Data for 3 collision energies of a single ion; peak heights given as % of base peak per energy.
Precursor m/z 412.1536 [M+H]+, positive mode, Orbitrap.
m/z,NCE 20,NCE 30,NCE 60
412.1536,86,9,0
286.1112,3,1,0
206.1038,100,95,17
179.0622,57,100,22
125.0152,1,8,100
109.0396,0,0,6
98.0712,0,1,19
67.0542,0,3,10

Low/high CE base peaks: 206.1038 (C9H12N5O+) / 125.0152 (C7H6Cl+).
- List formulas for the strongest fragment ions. 206.1038 C9H12N5O+, 179.0622 C11H12Cl+, 125.0152 C7H6Cl+, 98.0712 C4H8N3+
- Chemical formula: C21H22ClN5O2
- Structure, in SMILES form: Cc1cc(NC(=O)C2(c3ccc(Cl)cc3)CCCC2)n(-c2nc(=O)cc(C)[nH]2)n1
